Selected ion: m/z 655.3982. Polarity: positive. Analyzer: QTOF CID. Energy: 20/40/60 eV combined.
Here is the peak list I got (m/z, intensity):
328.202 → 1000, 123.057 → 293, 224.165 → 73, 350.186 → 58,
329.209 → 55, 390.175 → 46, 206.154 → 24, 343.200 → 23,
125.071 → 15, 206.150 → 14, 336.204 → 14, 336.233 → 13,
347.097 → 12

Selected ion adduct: [2M+H]+
Best-fit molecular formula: C19H25N3O2
Name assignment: 1-(4,5-dimethyl-1H-pyrazole-3-carbonyl)-4-[(2-methoxyphenyl)methyl]piperidine
Structure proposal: COc1ccccc1CC1CCN(C(=O)c2n[nH]c(C)c2C)CC1
